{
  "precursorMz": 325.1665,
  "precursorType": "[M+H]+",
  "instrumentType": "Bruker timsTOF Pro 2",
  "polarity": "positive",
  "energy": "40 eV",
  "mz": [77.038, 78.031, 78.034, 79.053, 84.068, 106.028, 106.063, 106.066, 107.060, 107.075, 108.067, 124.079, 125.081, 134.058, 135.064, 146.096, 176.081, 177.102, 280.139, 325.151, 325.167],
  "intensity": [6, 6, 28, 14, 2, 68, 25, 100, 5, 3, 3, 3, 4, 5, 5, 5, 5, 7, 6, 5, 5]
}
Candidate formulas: C10H22ClFN8O (+1.0 ppm), C18H20N4O2 (+1.8 ppm), C10H25ClN8S (-5.9 ppm), C16H30Cl2O2 (-9.4 ppm); 33 CHNOPSFCl formulas within 10 ppm
So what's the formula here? C18H20N4O2
Write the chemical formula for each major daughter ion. 106.066 C7H8N+, 106.028 C6H4NO+, 78.034 C5H4N+
Resolved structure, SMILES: CCc1ccnc(C(=O)N2CCN(C(=O)c3cccnc3)CC2)c1
